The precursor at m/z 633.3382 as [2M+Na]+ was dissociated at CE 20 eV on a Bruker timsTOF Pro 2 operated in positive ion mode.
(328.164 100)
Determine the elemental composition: C16H23N3O3
